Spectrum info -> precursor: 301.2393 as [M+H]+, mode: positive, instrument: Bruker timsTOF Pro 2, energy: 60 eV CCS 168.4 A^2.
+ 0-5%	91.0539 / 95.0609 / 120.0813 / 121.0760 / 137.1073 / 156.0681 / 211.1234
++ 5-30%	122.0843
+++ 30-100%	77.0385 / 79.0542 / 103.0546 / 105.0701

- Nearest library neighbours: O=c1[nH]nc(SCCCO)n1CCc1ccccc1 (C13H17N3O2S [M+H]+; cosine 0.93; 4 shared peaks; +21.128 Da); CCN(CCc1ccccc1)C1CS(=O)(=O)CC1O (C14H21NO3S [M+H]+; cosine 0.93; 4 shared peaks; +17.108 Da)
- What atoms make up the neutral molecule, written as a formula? C18H28N4
- Formula, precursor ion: C18H29N4+
- Main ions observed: 105.0701 C8H9+; 79.0542 C6H7+; 77.0385 C6H5+
- Enter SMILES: CN(C)Cc1cccc(CNCc2c[nH]nc2C(C)(C)C)c1
- Name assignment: [(3-tert-butyl-1H-pyrazol-4-yl)methyl]({3-[(dimethylamino)methyl]phenyl}methyl)amine
